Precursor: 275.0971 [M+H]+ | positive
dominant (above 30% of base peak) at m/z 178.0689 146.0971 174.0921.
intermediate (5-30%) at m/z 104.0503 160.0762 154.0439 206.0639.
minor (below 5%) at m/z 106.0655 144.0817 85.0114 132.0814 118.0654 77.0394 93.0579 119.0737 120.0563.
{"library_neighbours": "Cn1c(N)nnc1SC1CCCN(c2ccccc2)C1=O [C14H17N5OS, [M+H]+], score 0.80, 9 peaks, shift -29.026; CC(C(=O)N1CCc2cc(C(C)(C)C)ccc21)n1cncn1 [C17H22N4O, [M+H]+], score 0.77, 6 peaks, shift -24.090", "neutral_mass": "274.0888", "formula": "C13H14N4OS", "smiles": "n1c[nH]c(SC2CCCN(c3ccccc3)C2=O)n1", "instrument": "Bruker timsTOF Pro 2", "collision_energy": "40 eV"}
